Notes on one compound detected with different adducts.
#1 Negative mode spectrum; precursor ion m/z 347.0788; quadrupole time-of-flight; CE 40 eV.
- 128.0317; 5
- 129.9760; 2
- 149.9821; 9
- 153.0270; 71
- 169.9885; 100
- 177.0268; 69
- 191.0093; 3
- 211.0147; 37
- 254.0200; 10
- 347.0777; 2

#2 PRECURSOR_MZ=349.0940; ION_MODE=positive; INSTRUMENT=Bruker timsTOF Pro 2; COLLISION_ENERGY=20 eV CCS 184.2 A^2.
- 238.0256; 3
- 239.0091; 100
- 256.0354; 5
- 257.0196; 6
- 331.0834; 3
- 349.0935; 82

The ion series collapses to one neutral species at 348.0861 from 347.0788 as [M-H]-, 348.0867 from 349.0940 as [M+H]+.
formula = C16H14F2N4OS
fragments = from the [M+H]+ precursor, 331.0834 C16H13F2N4S+; 257.0196 C13H6FN2OS+; 256.0354 C10H8F2N3OS+; 239.0091 C10H5F2N2OS+; 238.0256 C10H6F2N3S+
smiles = N#CC1CCCC1NC(=O)c1csc(Nc2cc(F)cc(F)c2)n1
